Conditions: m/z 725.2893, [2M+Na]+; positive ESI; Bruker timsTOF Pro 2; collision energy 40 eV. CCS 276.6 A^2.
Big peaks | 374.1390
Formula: C19H18FN5O
Fragments: 374.1390 C19H18FN5NaO+
